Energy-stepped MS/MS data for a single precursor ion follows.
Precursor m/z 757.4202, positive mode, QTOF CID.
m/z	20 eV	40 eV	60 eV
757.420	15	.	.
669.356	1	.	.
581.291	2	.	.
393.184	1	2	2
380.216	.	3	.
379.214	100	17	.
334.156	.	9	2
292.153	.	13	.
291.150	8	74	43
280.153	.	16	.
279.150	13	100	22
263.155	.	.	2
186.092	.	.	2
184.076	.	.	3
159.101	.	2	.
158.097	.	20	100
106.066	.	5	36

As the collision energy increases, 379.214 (C22H27N4O2+) gives way to 158.097 (C11H12N+) as the dominant ion.
How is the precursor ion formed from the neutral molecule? [2M+H]+
Fragment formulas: 379.214 C22H27N4O2+; 291.150 C19H19N2O+; 279.150 C18H19N2O+; 158.097 C11H12N+; 106.066 C7H8N+
What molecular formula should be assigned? C22H26N4O2
Which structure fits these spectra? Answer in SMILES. CCNC(=O)NCc1ccc(NC(=O)Cc2cn(CC)c3ccccc23)cc1
